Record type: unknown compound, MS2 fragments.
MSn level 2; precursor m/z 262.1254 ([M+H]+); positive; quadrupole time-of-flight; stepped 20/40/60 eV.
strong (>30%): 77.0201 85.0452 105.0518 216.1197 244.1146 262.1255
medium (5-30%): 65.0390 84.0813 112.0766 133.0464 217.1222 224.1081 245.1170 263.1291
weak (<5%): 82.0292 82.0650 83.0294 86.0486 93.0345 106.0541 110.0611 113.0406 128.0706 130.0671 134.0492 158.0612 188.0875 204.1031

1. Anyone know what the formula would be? C12H17F2NO3
2. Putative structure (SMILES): C1(C(=O)N2CCCC(C(=O)O)C2)(C(F)F)CCC1
